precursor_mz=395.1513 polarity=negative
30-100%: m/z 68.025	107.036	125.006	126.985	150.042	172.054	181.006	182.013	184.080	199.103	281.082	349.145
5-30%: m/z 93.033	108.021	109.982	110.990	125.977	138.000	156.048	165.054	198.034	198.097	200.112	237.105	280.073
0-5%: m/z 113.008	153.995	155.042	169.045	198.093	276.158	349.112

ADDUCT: [M+HCOO]-
CANDIDATE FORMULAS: C15H22N6O2S (+1.7 ppm), C13H27N4O3PS (-3.0 ppm), C20H19FN4O (-3.4 ppm), C14H23F5O4 (+4.1 ppm); 69 CHNOPSFCl formulas within 10 ppm
FORMULA: C15H22N6O2S
PRECURSOR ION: C16H23N6O4S-
RDBE: 8
SMILES: CC(C)C(Sc1nnc(Cn2cncn2)o1)C(=O)NC1CCCC1
INSTRUMENT: Bruker timsTOF Pro 2
COLLISION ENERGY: 40 eV
CCS: 186.8
